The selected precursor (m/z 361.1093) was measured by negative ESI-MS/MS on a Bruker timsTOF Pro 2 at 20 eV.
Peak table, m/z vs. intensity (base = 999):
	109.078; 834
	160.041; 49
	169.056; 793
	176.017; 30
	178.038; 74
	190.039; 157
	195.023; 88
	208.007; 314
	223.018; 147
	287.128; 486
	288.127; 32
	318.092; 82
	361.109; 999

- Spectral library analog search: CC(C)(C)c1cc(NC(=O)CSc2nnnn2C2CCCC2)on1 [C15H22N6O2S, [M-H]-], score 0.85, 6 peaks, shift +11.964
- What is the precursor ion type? [M-H]-
- What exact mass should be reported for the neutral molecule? 362.1161
- Formulas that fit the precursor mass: C15H18N6O3S (+1.3 ppm), C10H13F3N10O2 (-2.6 ppm), C10H16F2N10OS (-8.7 ppm); 115 CHNOPSFCl formulas within 10 ppm
- What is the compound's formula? C15H18N6O3S
- Which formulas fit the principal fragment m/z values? 223.018 C9H7N2O3S-; 208.007 C9H6NO3S-; 195.023 C8H7N2O2S-; 169.056 C6H9N4S-; 109.078 C6H9N2-
- Elucidated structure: c1(NC(=O)CSc2nnnn2C2CCCC2)ccc(C)c([N+](=O)[O-])c1
